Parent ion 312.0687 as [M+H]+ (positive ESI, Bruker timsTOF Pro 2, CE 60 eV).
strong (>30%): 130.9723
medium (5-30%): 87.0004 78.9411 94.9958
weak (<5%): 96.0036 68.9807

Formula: C12H14ClN5OS
Name: 1-[(5-chlorothiophen-2-yl)methyl]-4-(1H-1,2,3-triazole-4-carbonyl)piperazine
Smiles: O=C(c1c[nH]nn1)N1CCN(Cc2ccc(Cl)s2)CC1
